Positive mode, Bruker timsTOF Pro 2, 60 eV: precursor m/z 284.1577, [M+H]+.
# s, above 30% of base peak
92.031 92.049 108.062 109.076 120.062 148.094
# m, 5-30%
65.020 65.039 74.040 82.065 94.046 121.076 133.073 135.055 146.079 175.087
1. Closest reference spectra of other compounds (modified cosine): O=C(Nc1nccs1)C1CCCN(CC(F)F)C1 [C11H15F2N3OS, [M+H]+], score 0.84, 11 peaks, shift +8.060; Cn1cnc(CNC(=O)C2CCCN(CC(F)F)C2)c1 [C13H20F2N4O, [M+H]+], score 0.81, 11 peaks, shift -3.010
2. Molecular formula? C14H19F2N3O
3. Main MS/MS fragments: 120.062 C5H8F2N+, 108.062 C4H8F2N+, 92.049 C6H6N+
4. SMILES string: Cc1ccc(NC(=O)C2CCCN(CC(F)F)C2)nc1
5. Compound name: 1-(2,2-difluoroethyl)-N-(5-methylpyridin-2-yl)piperidine-3-carboxamide
